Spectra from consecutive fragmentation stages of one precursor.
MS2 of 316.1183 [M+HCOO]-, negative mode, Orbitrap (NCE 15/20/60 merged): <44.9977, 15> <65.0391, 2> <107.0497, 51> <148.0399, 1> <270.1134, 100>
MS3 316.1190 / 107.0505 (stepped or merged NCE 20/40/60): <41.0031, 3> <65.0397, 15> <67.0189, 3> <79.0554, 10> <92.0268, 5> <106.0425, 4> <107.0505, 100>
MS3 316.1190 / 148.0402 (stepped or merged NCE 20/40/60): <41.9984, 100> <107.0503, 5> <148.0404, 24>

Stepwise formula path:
C17H18NO5-, minus C10H11NO4 gives C7H7O-
C17H18NO5-, minus C9H12O3 gives C8H6NO2-
Formula: C16H17NO3
Smiles: c1(OC)cccc(CNC(=O)Cc2cccc(O)c2)c1
